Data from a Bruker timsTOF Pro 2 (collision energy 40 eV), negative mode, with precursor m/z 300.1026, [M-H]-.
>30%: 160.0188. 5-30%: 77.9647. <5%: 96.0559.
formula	C12H19N3O4S
precursor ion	C12H18N3O4S-
smiles	O=S(=O)(NC1(CC(=O)O)CCCCC1)c1ccnn1C
name	2-[1-(1-methyl-1H-pyrazole-5-sulfonamido)cyclohexyl]acetic acid
